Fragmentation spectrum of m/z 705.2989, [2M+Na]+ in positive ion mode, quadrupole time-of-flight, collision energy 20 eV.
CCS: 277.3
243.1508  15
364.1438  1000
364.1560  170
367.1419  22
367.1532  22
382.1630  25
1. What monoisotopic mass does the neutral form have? 341.1562
2. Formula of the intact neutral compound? C19H23N3OS
